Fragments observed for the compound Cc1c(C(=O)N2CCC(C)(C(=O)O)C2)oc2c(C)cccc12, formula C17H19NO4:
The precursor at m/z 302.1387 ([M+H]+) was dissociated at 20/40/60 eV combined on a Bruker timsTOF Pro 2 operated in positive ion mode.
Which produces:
strong (>30%): 173.0610
medium (5-30%): 91.0549 115.0551 117.0707 256.1337 302.1387
weak (<5%): 128.0646
